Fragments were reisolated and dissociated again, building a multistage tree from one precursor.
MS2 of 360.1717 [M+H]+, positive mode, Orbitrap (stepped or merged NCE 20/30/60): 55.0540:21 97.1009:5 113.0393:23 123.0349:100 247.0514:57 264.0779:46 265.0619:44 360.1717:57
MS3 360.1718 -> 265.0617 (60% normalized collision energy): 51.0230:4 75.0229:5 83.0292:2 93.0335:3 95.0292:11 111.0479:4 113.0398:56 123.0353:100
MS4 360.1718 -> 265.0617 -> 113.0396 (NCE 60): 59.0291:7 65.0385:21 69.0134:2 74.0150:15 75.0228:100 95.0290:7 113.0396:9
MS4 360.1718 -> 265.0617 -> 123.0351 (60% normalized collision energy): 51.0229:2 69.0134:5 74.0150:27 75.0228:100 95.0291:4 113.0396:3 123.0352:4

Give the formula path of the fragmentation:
C19H23FN3O3+ -(C4H14FN)-> C15H9N2O3+
1. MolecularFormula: C19H22FN3O3
2. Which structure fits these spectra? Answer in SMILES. COc1cc(=O)n(-c2ccc(F)cc2)nc1C(=O)NC1CCCCCC1
